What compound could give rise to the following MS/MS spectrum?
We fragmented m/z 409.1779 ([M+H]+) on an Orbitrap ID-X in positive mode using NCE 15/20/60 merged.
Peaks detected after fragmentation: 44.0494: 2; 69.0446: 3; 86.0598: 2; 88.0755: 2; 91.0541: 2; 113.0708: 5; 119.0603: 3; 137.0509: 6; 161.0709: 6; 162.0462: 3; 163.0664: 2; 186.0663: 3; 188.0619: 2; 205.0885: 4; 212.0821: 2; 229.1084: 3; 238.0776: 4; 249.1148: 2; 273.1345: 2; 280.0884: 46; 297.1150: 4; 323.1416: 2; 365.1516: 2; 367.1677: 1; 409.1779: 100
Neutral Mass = 408.1710
Precursor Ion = C21H22FN6O2+
Formula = C21H21FN6O2
Rdbe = 14
Groups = ketone; aniline nitrogen; benzene ring; morpholine; aryl fluoride
Smiles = CC(=O)c1cccc(Nc2nc(Nc3cccc(F)c3)nc(N3CCOCC3)n2)c1
